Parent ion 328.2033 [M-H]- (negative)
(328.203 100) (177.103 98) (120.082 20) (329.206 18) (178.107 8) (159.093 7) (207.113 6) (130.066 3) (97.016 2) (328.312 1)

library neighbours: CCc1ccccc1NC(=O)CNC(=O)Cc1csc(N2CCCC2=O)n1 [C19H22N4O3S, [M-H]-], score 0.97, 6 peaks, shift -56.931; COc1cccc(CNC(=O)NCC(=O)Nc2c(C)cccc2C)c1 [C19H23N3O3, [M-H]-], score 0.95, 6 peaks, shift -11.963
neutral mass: 329.2103
formula: C19H27N3O2
precursor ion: C19H26N3O2-
fragments: 207.113 C11H15N2O2-, 177.103 C10H13N2O-, 159.093 C10H11N2-, 120.082 C8H10N-
groups: amide, tertiary amine, benzene ring, pyrrolidine
smiles: CCc1ccccc1NC(=O)CNC(=O)CN1CCC2CCCC21
name: N-{[(2-ethylphenyl)carbamoyl]methyl}-2-{octahydrocyclopenta[b]pyrrol-1-yl}acetamide
instrument: Bruker timsTOF Pro 2
collision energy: stepped 20/40/60 eV
ccs: 185.9
